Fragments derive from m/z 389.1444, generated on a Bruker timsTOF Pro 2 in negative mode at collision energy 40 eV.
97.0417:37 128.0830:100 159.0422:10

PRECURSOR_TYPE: [M+HCOO]-. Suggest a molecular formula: C15H19F3N4O2. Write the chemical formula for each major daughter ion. 159.0422 C8H6F3-; 128.0830 C5H10N3O-. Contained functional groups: urea, benzene ring, trifluoromethyl. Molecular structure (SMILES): CNC(=O)NC1CN(C(=O)NCCc2ccc(C(F)(F)F)cc2)C1.
